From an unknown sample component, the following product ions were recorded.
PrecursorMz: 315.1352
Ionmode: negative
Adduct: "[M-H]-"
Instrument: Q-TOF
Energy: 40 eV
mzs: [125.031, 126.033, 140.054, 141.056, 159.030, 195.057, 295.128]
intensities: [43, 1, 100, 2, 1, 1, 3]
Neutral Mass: 316.1421
Precursor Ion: C15H21F2N2OS-
Fragments: 295.128 C15H20FN2OS-; 140.054 C7H10NS-; 125.031 C6H7NS-
Neutral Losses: FH (hydrogen fluoride) to 295.128
Formula: C15H22F2N2OS
Rdbe: 5
Groups: amide, thiazole
Smiles: CC(C)(C)c1csc(CNC(=O)C2CCC(F)(F)CC2)n1
